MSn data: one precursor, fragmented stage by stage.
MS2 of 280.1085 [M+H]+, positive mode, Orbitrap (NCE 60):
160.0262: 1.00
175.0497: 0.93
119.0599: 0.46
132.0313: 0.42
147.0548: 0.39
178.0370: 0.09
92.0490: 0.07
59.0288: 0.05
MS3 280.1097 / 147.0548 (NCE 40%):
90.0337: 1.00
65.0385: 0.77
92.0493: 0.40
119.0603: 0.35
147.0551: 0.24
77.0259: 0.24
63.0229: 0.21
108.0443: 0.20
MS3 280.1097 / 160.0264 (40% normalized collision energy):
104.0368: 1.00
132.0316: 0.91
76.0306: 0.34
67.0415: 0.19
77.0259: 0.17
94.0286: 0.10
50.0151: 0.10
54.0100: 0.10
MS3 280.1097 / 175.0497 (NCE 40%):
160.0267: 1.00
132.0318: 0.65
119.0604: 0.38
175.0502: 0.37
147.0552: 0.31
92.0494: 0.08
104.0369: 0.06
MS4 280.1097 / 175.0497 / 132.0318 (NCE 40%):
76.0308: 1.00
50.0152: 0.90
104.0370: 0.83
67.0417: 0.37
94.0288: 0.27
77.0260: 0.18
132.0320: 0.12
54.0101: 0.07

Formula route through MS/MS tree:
C13H15FN3O3+, minus C5H8FNO2 gives C8H7N2O+
C13H15FN3O3+, minus C5H11FNO gives C8H4N2O2+
C13H15FN3O3+, minus C4H8FNO gives C9H7N2O2+, minus C2H3O gives C7H4N2O+
FORMULA: C13H14FN3O3
SMILES: COc1cccc2c(C(=O)N3CC(F)(CO)C3)cnn12
